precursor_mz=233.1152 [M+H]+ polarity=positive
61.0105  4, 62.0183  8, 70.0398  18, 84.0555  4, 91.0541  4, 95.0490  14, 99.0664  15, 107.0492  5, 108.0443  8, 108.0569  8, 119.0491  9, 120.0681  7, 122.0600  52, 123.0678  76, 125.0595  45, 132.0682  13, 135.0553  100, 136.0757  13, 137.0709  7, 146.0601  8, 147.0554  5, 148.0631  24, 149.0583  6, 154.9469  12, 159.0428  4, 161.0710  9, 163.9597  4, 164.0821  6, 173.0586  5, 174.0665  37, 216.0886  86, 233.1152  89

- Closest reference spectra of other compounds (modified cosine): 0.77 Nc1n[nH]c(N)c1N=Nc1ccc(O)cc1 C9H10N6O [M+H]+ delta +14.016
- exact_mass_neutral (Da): 232.1073
- Which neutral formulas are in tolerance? C7H13FN6O2 (-2.1 ppm), C10H12N6O (+2.9 ppm), C9H16F4O2 (-3.1 ppm); 6 CHNOPSFCl formulas within 5 ppm
- Proposed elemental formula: C10H12N6O
- Formula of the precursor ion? C10H13N6O+
- Can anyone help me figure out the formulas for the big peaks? 216.0886 C10H10N5O+; 135.0553 C7H7N2O+; 99.0664 C3H7N4+
- Losses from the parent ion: H3N (ammonia) to 216.0886
- Proposed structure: Nc1[nH]nc(N)c1N=Nc1ccc(OC)cc1
- Instrument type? Orbitrap ID-X
- Which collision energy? NCE 30%
